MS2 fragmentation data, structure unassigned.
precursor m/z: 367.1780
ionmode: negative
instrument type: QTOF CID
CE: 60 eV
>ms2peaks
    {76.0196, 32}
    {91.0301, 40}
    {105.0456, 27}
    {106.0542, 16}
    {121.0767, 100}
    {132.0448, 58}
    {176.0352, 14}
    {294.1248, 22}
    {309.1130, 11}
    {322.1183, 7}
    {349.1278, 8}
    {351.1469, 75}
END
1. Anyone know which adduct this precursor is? [M-H]-
2. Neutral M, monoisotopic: 368.1848
3. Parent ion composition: C20H23N4O3-
4. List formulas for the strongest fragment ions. 351.1469 C19H19N4O3-; 132.0448 C8H6NO-; 121.0767 C7H9N2-; 91.0301 C5H3N2-; 76.0196 C5H2N-
5. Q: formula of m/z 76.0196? C5H2N-
6. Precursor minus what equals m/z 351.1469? CH4
7. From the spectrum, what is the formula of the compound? C20H24N4O3
8. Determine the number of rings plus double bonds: 11
9. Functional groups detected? amide, aniline nitrogen, benzene ring, pyridine, morpholine
10. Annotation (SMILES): Cc1ccc(NC(=O)c2ccc(N(C)C)nc2)cc1C(=O)N1CCOCC1
